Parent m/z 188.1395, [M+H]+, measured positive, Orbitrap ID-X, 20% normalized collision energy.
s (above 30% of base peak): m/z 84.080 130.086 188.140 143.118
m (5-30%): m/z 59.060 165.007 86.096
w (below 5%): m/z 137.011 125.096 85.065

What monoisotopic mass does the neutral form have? 187.1321
Q: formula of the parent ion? C8H18N3O2+
Precursor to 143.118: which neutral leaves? CH3NO
Proposed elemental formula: C8H17N3O2
Annotated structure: CC(N)=NCCCCC(N)C(=O)O
